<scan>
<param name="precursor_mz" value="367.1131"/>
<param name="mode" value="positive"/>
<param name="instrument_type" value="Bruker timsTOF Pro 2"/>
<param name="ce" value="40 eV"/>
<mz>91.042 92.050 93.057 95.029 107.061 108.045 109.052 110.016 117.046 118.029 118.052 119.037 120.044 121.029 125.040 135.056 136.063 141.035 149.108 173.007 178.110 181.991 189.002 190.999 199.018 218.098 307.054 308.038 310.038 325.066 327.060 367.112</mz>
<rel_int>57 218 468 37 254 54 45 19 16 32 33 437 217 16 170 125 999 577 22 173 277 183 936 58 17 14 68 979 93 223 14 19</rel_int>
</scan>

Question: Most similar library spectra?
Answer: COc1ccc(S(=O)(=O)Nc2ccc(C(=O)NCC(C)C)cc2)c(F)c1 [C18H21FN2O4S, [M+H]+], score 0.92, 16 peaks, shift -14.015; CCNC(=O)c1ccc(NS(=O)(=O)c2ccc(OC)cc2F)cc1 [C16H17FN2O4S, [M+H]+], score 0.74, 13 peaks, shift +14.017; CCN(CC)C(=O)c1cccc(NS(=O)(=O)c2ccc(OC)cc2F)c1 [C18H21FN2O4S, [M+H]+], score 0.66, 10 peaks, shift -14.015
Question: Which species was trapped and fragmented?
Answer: [M+H]+
Question: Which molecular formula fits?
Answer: C17H19FN2O4S
Question: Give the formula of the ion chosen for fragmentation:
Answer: C17H20FN2O4S+
Question: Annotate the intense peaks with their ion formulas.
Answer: 308.038 C14H11FNO4S+; 189.002 C7H6FO3S+; 136.063 C7H8N2O+; 119.037 C7H5NO+; 93.057 C6H7N+
Question: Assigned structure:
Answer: COc1ccc(S(=O)(=O)Nc2ccc(C(=O)NC(C)C)cc2)c(F)c1
Question: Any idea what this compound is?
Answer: 4-(2-fluoro-4-methoxybenzenesulfonamido)-N-(propan-2-yl)benzamide
